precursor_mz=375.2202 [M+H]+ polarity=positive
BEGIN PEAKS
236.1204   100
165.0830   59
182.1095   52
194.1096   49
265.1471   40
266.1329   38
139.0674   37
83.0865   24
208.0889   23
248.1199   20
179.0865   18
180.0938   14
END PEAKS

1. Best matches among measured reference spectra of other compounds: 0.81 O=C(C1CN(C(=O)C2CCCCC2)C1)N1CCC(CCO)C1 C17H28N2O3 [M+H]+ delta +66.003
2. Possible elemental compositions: C20H27FN4O2 (+3.0 ppm), C12H31FN6O4S (+4.7 ppm), C17H28F6N2 (-7.3 ppm), C13H32F2N6S2 (+8.4 ppm); 52 CHNOPSFCl formulas within 10 ppm
3. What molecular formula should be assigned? C20H27FN4O2
4. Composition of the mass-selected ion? C20H28FN4O2+
5. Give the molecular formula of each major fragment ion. 265.1471 C13H18FN4O+; 236.1204 C12H15FN3O+; 194.1096 C10H13FN3+; 182.1095 C9H13FN3+; 165.0830 C9H10FN2+
6. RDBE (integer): 9
7. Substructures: amide; pyridine; piperazine; aryl fluoride
8. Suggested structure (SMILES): O=C(C1CN(C(=O)C2CCCCC2)C1)N1CCN(c2ccc(F)cn2)CC1
9. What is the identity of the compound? 1-(1-cyclohexanecarbonylazetidine-3-carbonyl)-4-(5-fluoropyridin-2-yl)piperazine
10. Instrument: Bruker timsTOF Pro 2
11. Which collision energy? 40 eV
12. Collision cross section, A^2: 188.1
